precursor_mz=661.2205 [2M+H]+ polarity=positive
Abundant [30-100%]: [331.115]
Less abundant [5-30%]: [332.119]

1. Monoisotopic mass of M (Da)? 330.1072
2. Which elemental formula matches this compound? C14H22N2O3S2
3. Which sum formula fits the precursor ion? C28H45N4O6S4+
4. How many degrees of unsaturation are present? 5
5. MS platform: Bruker timsTOF Pro 2
6. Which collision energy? 20 eV
7. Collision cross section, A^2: 244.2
